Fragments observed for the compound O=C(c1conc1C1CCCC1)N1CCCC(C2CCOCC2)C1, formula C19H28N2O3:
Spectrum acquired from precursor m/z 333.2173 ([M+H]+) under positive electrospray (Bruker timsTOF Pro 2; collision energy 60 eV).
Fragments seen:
# HIGH (> 30 %)
170.154 [C10H20NO+]	108.045 [C6H6NO+]	96.081 [C6H10N+]	96.008 [C4H2NO2+]	91.055 [C7H7+]	84.081 [C5H10N+]	81.071 [C6H9+]	80.050 [C5H6N+]	79.055 [C6H7+]	77.039 [C6H5+]	68.014 [C3H2NO+]
# MID (5–30 %)
69.070 [C5H9+]
CCS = 185.2
